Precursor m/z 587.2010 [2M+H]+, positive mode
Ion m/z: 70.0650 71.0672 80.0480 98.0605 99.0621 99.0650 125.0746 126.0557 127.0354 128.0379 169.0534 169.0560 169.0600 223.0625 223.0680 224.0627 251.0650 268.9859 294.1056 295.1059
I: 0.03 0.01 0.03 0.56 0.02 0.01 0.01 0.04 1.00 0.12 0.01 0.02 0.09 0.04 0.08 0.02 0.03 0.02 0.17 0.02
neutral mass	293.0976
formula	C14H13F2N3O2
fragments	223.0680 C11H9F2N2O+; 127.0354 C7H5F2+; 98.0605 C5H8NO+
groups	lactam; benzene ring; aryl fluoride
smiles	CN1CC(c2nc(Cc3ccc(F)cc3F)no2)CC1=O
instrument	Bruker timsTOF Pro 2
collision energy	60 eV
ccs	218.2
